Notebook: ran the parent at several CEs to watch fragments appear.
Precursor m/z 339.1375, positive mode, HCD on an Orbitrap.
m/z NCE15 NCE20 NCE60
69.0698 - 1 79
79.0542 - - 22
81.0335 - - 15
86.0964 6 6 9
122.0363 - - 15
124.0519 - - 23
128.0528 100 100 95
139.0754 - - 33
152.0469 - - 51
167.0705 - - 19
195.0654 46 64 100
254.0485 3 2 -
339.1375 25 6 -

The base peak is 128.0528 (C6H10NS+) when the collision energy is low and 195.0654 (C10H11O4+) when it is high.
Adduct: [M+H]+
Fragments: 195.0654 C10H11O4+; 167.0705 C9H11O3+; 152.0469 C8H8O3+; 139.0754 C8H11O2+; 128.0528 C6H10NS+; 124.0519 C7H8O2+; 122.0363 C7H6O2+; 69.0698 C5H9+
Formula: C16H22N2O4S
Smiles: COc1cc(C(=O)NC(=S)N2CCCCC2)cc(OC)c1OC
